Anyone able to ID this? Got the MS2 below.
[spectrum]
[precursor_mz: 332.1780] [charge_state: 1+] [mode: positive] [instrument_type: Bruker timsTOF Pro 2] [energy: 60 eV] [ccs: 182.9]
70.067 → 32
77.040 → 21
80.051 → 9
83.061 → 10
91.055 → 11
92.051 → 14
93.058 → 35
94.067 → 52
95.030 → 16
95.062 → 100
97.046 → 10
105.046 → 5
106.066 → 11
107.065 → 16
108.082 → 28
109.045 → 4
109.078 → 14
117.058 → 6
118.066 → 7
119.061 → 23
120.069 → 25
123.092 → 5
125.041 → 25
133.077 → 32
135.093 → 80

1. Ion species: [M+H]+
2. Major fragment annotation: 125.041 C7H6FO+; 95.030 C6H4F+; 70.067 C4H8N+
3. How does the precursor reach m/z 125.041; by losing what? C11H17N3O
4. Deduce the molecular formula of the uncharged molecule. C18H22FN3O2
5. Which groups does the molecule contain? amide, benzene ring, pyrrolidine, pyrazole, aryl fluoride
6. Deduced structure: Cn1cc(C2CCCN2C(=O)CCCOc2ccc(F)cc2)cn1
